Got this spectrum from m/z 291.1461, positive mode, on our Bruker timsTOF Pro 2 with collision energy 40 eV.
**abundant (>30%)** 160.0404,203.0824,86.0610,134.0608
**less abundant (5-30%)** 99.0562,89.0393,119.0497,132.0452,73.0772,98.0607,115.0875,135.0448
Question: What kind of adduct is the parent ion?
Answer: [M+H]+
Question: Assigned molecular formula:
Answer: C14H18N4O3
Question: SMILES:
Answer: c1(CNC(=O)N2CCNC(=O)CC2)cccc(C(N)=O)c1
